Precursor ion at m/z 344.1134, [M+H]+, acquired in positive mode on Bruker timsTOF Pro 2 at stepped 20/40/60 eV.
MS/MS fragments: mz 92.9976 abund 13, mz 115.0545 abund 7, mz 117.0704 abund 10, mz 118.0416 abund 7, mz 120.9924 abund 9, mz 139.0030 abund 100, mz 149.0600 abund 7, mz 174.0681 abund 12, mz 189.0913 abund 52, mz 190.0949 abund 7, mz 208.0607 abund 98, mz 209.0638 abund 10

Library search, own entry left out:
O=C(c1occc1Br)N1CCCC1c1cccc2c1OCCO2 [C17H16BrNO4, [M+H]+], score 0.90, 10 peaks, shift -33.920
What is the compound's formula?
C18H17NO6
Assign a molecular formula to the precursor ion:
C18H18NO6+
Substructures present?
carboxylic acid, amide, benzene ring, pyrrolidine, furan
What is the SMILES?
O=C(O)c1coc(C(=O)N2CCCC2c2ccc3c(c2)OCCO3)c1
